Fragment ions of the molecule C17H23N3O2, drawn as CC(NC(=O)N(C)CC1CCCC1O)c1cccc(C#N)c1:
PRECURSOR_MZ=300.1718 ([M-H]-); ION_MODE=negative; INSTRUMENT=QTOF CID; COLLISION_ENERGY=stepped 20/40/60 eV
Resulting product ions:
| mass/charge | Intensity | annotation |
| ---: | ---: | ---: |
| 83.0496 | 5 | C5H7O- |
| 95.0500 | 3 | C6H7O- |
| 102.0351 | 64 | C7H4N- |
| 126.0926 | 12 | C7H12NO- |
| 128.1083 | 26 | C7H14NO- |
| 156.0316 | 4 | C9H4N2O- |
| 171.0563 | 100 | C10H7N2O- |
| 202.0984 | 6 | C11H12N3O- |
| 300.1717 | 41 | C17H22N3O2- |
CCS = 176.9
